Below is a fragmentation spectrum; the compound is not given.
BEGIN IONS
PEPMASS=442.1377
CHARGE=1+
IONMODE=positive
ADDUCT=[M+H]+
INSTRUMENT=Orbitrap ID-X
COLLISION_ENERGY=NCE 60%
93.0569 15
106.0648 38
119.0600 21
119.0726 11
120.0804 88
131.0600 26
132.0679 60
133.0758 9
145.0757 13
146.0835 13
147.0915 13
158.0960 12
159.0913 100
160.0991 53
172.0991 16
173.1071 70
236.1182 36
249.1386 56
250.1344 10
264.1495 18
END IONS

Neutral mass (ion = [M+H]+): 442.1377 - 1.0073 = 441.1304 Da.
My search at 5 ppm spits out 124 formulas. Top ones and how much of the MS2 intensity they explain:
C14H21F2N5O9 -0.7 ppm, 100%
C23H18F3N3O3 +0.9 ppm, 100%
C23H21F2N3O2S -4.2 ppm, 100%
Coverage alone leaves C23H21F2N3O2S and C14H21F2N5O9 tied. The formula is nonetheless C23H21F2N3O2S (-4.2 ppm, RDBE 14).
Interpreting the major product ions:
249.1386 C17H17N2+, loss of C6H5F2NO2S
236.1182 C15H14N3+, loss of C8H8F2O2S
173.1071 C11H13N2+, loss of C12H9F2NO2S
160.0991 C10H12N2+, loss of C13H10F2NO2S
159.0913 C10H11N2+, loss of C13H11F2NO2S
132.0679 C8H8N2+, loss of C15H14F2NO2S
131.0600 C8H7N2+, loss of C15H15F2NO2S
120.0804 C8H10N+, loss of C15H12F2N2O2S
106.0648 C7H8N+, loss of C16H14F2N2O2S
Substructure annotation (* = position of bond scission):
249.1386 *c1ccccc1CCc1nc2ccccc2n1CC
236.1182 *Nc1ccccc1CCc1nc2ccccc2n1*
173.1071 *CCc1nc2ccccc2n1CC
160.0991 *Cc1nc2ccccc2n1CC
The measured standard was N-{2-[2-(1-ETHYL-1H-1,3-BENZODIAZOL-2-YL)ETHYL]PHENYL}-2,5-DIFLUOROBENZENE-1-SULFONAMIDE (C23H21F2N3O2S), SMILES CCn1c(CCc2ccccc2NS(=O)(=O)c2cc(F)ccc2F)nc2ccccc21.
